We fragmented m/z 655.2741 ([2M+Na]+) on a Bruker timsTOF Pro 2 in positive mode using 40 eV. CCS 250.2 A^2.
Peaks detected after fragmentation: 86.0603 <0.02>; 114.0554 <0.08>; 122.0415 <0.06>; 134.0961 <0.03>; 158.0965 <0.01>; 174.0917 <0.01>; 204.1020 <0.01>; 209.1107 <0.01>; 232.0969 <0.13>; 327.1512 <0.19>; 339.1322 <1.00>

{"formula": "C17H20N2O4", "fragments": "339.1322 C17H20N2NaO4+, 232.0969 C13H14NO3+, 114.0554 C5H8NO2+", "smiles": "CCc1ccc2occ(C(=O)N3CCOC(C)C3C(N)=O)c2c1"}
